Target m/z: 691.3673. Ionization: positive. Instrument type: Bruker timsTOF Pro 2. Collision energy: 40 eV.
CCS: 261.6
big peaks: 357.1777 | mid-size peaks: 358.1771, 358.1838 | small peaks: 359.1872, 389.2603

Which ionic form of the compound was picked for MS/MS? [2M+Na]+
Which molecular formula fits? C18H26N2O4
Composition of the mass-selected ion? C36H52N4NaO8+
Assign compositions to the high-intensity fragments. 357.1777 C18H26N2NaO4+
